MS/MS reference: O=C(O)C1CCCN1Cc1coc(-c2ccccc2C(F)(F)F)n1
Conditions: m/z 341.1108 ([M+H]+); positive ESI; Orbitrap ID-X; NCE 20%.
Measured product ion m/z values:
# BIG PEAKS, >30%
295.1057 [C15H14F3N2O+]	226.0478 [C11H7F3NO+]	341.1111 [C16H16F3N2O3+]
# MID-SIZE PEAKS, 5-30%
171.0419	198.0527 [C10H7F3N+]
